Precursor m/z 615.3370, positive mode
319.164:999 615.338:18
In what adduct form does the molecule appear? [2M+Na]+. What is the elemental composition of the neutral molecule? C15H24N2O4. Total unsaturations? 5. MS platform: Bruker timsTOF Pro 2. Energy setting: 20/40/60 eV combined. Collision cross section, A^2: 239.9.
